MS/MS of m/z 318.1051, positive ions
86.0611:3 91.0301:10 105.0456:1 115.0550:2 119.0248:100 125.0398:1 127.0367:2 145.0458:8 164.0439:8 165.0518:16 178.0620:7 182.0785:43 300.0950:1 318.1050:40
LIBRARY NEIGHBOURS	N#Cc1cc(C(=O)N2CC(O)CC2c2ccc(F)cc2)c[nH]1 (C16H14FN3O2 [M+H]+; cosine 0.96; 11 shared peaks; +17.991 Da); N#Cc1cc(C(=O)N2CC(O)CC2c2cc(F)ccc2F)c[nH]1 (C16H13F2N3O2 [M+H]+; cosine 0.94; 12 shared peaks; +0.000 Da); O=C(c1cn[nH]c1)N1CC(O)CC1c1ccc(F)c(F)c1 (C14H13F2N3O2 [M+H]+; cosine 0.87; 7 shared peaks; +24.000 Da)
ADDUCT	[M+H]+
NEUTRAL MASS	317.0976
FORMULA	C16H13F2N3O2
NAME	4-[2-(3,4-difluorophenyl)-4-hydroxypyrrolidine-1-carbonyl]-1H-pyrrole-2-carbonitrile
SMILES	O=C(c1c[nH]c(C#N)c1)N1CC(O)CC1c1ccc(F)c(F)c1
INSTRUMENT	Bruker timsTOF Pro 2
COLLISION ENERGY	stepped 20/40/60 eV
CCS	174.5
